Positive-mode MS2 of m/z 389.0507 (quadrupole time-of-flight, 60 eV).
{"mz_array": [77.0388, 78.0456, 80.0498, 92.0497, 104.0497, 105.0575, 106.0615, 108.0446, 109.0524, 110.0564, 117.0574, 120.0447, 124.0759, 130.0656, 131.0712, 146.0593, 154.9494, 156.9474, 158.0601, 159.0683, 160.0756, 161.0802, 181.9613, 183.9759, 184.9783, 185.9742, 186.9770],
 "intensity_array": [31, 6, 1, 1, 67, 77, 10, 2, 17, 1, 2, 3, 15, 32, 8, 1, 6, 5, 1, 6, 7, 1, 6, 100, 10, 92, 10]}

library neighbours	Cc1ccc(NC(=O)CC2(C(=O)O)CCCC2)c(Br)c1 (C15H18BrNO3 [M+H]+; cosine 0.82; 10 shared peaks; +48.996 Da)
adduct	[M+H]+
formula	C18H17BrN2O3
fragments	183.9759 C7H7BrN+; 105.0575 C7H7N+; 104.0497 C7H6N+
diagnostic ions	77.0388 = phenyl
smiles	N1(c2ccccc2Br)CC(C(=O)Nc2ccccc2OC)CC1=O
